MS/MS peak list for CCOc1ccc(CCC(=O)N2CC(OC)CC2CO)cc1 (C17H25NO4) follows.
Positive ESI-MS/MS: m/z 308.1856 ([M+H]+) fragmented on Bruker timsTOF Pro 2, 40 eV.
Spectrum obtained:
MAJOR: 100.0759 [C5H10NO+]; 107.0496 [C7H7O+]; 114.0916 [C6H12NO+]; 132.1025 [C6H14NO2+]; 135.0809 [C9H11O+]
MODERATE: 80.0496 [C5H6N+]; 82.0655 [C5H8N+]
MINOR: 77.0393 [C6H5+]; 121.0650 [C8H9O+]
Collision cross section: 170.1
